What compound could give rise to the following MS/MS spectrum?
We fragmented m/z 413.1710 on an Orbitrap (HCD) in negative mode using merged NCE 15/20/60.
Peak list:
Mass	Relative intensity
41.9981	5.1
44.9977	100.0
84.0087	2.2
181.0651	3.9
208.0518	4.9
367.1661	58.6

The [M+HCOO]- assignment implies a neutral mass of 413.1710 - 44.9982 = 368.1728 Da.
We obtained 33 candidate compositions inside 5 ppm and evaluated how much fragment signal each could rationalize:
C11H22F2N8O4 -1.1 ppm, 97%
C21H24N2O4 -2.2 ppm, 100%
C14H24N8O2S -4.1 ppm, 97%
Fragment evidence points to C21H24N2O4; deviation -2.2 ppm, 11 rings plus double bonds.
Observed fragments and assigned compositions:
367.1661 C21H23N2O4-, loss of formic acid from the adduct (CH2O2)
208.0518 C14H8O2-, loss of C8H17N2O4
181.0651 C13H9O-, loss of C9H16N2O5
41.9981 CNO-, loss of C21H25NO5; cyanate
Top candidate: rac-2-[(3R,4S)-4-hydroxy-1-{4-methoxy-2'-methyl-[1,1'-biphenyl]-2-carbonyl}pyrrolidin-3-yl]acetamide, C21H24N2O4, SMILES C(N)(=O)CC1CN(C(=O)c2cc(OC)ccc2-c2ccccc2C)CC1O
